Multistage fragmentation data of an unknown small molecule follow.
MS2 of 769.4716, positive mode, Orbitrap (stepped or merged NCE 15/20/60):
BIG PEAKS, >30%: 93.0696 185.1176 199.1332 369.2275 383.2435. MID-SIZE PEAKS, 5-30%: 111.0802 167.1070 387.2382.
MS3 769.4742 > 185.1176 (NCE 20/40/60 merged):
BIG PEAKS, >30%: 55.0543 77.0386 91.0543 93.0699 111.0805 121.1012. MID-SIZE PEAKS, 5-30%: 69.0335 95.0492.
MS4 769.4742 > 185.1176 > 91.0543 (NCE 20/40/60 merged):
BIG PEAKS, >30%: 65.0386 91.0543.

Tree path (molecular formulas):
C41H69O13+ -(C31H52O10)-> C10H17O3+ -(C3H10O3)-> C7H7+
Question: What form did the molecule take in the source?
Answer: [M+H]+
Question: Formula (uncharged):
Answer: C41H68O13
Question: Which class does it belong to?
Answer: Tetracarboxylic acids and derivatives
Question: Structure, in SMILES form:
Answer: C1CC(CC(O)CC)OC1C(C)C(=O)OC(C)CC1CCC(C(C)C(=O)OC(C)CC2CCC(C(C)C(=O)OC(C)CC3CCC(C(C)C(=O)O)O3)O2)O1
